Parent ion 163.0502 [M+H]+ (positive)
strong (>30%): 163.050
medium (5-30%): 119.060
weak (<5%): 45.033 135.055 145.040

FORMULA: C8H6N2O2
FRAGMENTS: 135.055 C7H7N2O+; 119.060 C7H7N2+
NAME: 1H-Pyrrolo[2,3-b]pyridine-5-carboxylic acid
SMILES: O=C(O)c1cnc2[nH]ccc2c1
INSTRUMENT: Orbitrap ID-X
COLLISION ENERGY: NCE 20%
